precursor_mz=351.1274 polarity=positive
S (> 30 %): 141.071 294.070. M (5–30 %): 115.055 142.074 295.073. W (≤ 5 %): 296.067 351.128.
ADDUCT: [M+H]+
FORMULA: C21H19ClN2O
SMILES: c1ccc2c(CNc3ccc(C(=O)NC4CC4)c(Cl)c3)cccc2c1
INSTRUMENT: Bruker timsTOF Pro 2
COLLISION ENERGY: stepped 20/40/60 eV
